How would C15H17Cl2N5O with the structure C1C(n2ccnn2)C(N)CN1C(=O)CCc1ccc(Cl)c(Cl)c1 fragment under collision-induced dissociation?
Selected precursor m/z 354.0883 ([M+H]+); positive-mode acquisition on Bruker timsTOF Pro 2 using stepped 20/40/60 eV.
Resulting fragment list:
strong (>30%): 85.0763 354.0885
medium (5-30%): 68.0499 126.1032 158.9770 172.9925 285.0556
Ion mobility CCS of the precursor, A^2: 171.3
